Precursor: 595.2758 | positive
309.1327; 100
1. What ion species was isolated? [2M+Na]+
2. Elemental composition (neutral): C15H18N4O2
3. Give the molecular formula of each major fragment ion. 309.1327 C15H18N4NaO2+
4. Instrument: Bruker timsTOF Pro 2
5. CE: stepped 20/40/60 eV
6. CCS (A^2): 248.9
